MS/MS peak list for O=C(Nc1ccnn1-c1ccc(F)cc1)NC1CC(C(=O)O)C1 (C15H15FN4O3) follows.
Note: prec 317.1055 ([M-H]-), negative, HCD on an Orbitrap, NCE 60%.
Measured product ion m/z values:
strong (>30%): 41.9981 65.0140 114.0556
medium (5-30%): 176.0624
weak (<5%): 44.9977 66.0219 71.0134
